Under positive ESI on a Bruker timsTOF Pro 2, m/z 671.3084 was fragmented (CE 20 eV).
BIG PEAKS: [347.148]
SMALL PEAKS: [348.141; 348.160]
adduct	[2M+Na]+
neutral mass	324.1598
formula	C15H21FN4O3
rdbe	7
